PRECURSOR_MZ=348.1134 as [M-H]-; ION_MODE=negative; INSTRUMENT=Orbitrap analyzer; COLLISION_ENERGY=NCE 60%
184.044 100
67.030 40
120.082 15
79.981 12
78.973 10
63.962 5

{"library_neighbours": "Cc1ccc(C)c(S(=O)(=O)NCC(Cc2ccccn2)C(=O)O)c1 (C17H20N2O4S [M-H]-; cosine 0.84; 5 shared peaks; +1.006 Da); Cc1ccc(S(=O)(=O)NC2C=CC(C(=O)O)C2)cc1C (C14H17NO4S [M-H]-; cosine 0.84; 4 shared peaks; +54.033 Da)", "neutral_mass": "349.1209", "candidate_formulas": "C15H19N5O3S (-0.5 ppm), C9H22Cl2FN7O2 (+3.1 ppm), C14H23NO7S (+3.3 ppm); 39 CHNOPSFCl formulas within 5 ppm", "formula": "C15H19N5O3S", "precursor_ion": "C15H18N5O3S-", "smiles": "Cc1ccc(S(=O)(=O)NCc2nnc3n2CCN(C)C3=O)c(C)c1"}
